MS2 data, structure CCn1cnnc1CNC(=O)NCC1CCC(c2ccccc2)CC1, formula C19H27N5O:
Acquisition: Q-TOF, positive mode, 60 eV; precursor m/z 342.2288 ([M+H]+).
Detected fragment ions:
S, above 30% of base peak: 98.072 [C4H8N3+], 110.072 [C5H8N3+] | M, 5-30%: 70.041 [C2H4N3+], 82.041 [C3H4N3+], 91.055 [C7H7+], 127.098 [C5H11N4+], 153.078 [C6H9N4O+] | W, below 5%: 83.061 [C4H7N2+]
